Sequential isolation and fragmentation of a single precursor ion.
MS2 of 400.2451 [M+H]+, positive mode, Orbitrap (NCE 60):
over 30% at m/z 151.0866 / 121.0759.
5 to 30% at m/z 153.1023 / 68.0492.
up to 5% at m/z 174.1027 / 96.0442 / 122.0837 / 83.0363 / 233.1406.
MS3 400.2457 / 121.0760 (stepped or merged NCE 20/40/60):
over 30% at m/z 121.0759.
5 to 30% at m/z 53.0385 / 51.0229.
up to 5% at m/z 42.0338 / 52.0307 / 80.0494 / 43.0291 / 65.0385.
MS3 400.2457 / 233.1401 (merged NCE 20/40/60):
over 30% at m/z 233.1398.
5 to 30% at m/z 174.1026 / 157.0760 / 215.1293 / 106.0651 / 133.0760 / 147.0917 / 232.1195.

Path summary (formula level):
C20H30N7O2+, minus C13H21N5O2 gives C7H9N2+
C20H30N7O2+, minus C8H13N3O gives C12H17N4O+
What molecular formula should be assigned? C20H29N7O2. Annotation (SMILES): CNC(=O)c1nc(C)c(C)c(N2CCC(NCc3nn(C)c4c3COCC4)C2)n1.
